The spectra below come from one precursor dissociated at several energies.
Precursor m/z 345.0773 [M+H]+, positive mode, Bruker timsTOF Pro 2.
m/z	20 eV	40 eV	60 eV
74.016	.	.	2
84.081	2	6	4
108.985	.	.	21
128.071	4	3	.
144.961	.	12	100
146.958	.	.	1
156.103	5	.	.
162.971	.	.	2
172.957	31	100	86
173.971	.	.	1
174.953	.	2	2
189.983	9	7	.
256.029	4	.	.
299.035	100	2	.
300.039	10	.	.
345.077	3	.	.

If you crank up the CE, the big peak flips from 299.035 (C13H13Cl2N2O2+) to 144.961 (C6H3Cl2+).
1. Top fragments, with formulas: 299.035 C13H13Cl2N2O2+; 172.957 C7H3Cl2O+; 144.961 C6H3Cl2+; 108.985 C6H2Cl+
2. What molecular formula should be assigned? C15H18Cl2N2O3
3. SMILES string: CCOC(=O)N1CCC(NC(=O)c2ccc(Cl)c(Cl)c2)CC1
